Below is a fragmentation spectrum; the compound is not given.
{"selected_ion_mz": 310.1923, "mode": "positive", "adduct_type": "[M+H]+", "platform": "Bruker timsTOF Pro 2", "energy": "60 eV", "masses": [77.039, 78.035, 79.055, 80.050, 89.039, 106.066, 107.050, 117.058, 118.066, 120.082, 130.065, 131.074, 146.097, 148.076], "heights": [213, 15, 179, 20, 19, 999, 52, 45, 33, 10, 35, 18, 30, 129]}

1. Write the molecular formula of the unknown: C19H23N3O
2. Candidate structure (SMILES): CC(=O)Nc1cccc(CN2CCC(c3ccccn3)CC2)c1
